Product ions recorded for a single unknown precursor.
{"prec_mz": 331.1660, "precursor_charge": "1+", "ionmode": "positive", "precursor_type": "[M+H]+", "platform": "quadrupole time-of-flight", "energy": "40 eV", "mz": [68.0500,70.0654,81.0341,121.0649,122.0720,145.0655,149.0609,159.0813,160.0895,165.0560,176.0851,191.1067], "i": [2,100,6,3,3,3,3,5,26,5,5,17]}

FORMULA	C18H22N2O4
SMILES	c1(OC)cc(C2CCCN2C(=O)NCc2ccoc2)ccc1OC
